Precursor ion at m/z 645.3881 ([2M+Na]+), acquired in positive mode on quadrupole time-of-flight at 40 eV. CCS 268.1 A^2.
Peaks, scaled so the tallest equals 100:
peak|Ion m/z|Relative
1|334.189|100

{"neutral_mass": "311.1998", "formula": "C19H25N3O", "fragments": "334.189 C19H25N3NaO+", "rdbe": "9"}
